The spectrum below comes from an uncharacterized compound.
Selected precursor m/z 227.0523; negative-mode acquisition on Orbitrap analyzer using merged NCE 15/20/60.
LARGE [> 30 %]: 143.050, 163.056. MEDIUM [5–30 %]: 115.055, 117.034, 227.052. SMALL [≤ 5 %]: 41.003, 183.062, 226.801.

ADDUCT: [M-H]-
FORMULA: C11H10F2O3
SMILES: O=C(O)C1Cc2ccccc2OC1C(F)F
